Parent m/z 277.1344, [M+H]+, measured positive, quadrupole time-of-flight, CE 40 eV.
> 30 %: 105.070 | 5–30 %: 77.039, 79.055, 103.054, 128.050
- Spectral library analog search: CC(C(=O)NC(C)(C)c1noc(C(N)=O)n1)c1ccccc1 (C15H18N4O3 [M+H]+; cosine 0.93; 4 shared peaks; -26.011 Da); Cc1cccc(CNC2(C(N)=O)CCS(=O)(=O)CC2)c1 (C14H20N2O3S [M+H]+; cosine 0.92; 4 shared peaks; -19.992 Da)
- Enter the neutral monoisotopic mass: 276.1274
- Candidate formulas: C15H17FN2O2 (-1.0 ppm), C16H21O2P (-2.9 ppm), C10H17F5N2O (+3.7 ppm), C8H14F2N8O (+4.6 ppm); 21 CHNOPSFCl formulas within 10 ppm
- What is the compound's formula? C15H17FN2O2
- Please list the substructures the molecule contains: amide, secondary amine, benzene ring, furan, aryl fluoride
- Give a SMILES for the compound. Cc1ccoc1C(C)NC(C(N)=O)c1ccc(F)cc1
- What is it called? 2-(4-fluorophenyl)-2-{[1-(3-methylfuran-2-yl)ethyl]amino}acetamide
